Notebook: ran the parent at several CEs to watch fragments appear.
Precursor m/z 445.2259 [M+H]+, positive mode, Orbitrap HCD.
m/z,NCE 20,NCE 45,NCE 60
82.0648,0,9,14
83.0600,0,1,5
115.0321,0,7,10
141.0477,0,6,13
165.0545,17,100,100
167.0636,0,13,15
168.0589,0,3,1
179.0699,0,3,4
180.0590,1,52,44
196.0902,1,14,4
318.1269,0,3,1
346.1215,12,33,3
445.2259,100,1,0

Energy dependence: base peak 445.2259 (C23H33N4O3S+) at low CE -> 165.0545 (C9H9O3+) at high CE.
{"formula": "C23H32N4O3S", "name": "1-(2,4-DIMETHOXYBENZOYL)-4-{4-[(4-METHYLPIPERIDIN-1-YL)METHYL]-1,3-THIAZOL-2-YL}PIPERAZINE", "smiles": "COc1ccc(C(=O)N2CCN(c3nc(CN4CCC(C)CC4)cs3)CC2)c(OC)c1"}
